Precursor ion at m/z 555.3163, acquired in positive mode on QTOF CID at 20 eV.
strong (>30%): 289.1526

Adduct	[2M+Na]+
Neutral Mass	266.1630
Formula	C14H22N2O3
